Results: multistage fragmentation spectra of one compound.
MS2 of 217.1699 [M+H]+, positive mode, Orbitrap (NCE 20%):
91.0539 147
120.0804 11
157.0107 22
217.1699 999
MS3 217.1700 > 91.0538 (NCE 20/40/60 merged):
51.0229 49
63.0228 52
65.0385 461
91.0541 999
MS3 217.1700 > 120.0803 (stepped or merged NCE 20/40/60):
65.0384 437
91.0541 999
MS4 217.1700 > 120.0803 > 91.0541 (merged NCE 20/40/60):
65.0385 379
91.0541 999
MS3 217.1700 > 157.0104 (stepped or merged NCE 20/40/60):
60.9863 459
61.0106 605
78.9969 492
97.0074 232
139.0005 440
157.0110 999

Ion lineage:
C14H21N2+ -(C7H14N2)-> C7H7+
C14H21N2+ -(C6H11N)-> C8H10N+ -(CH3N)-> C7H7+
{"formula": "C14H20N2", "smiles": "C1CC2(CCN1Cc1ccccc1)CNC2"}
